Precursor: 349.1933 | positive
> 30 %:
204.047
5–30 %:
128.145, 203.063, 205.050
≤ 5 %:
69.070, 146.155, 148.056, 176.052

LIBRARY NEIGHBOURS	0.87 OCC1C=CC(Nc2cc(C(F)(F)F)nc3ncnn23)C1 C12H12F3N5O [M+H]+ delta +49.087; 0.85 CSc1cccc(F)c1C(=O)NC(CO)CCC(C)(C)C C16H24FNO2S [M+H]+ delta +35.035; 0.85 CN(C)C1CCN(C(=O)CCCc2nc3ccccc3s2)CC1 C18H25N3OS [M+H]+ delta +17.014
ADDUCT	[M+H]+
FORMULA	C19H25FN2O3
GROUPS	amide, alcohol, benzene ring, pyridine, aryl fluoride
SMILES	Cc1cc(F)cc2c(=O)c(C(=O)NCC(CCO)CC(C)C)c[nH]c12
NAME	6-fluoro-N-[4-hydroxy-2-(2-methylpropyl)butyl]-8-methyl-4-oxo-1,4-dihydroquinoline-3-carboxamide
INSTRUMENT	Bruker timsTOF Pro 2
COLLISION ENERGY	40 eV
CCS	187.0
